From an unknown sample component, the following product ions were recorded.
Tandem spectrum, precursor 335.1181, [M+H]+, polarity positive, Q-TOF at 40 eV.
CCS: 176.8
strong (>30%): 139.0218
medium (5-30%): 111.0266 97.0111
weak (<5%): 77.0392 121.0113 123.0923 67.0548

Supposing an [M+H]+ ion, M works out to 335.1181 - 1.0073 = 334.1108 Da.
Of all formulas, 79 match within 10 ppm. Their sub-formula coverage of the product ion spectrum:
C10H13F3N8O2 -1.6 ppm, 100%
C9H17F3N4O6 +2.4 ppm, 100%
C15H18N4O3S +2.6 ppm, 100%
C13H20F2N4S2 +3.2 ppm, 100%
C13H15FN8S -4.8 ppm, 100%
The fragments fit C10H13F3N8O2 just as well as C15H18N4O3S, but the true formula is C15H18N4O3S (+2.6 ppm, RDBE 9).
Going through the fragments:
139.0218 C7H7OS+, loss of C8H12N4O2
111.0266 C6H7S+, loss of C9H12N4O3
97.0111 C5H5S+, loss of C10H14N4O3
Fragmentation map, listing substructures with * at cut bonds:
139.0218 *C(=O)c1sccc1CC
111.0266 *c1sccc1CC
97.0111 *Cc1ccsc1*
Final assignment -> 1-[1-(3-ethylthiophene-2-carbonyl)piperidin-3-yl]-1H-1,2,3-triazole-4-carboxylic acid, C15H18N4O3S, O=C(c1sccc1CC)N1CCCC(n2cc(C(=O)O)nn2)C1
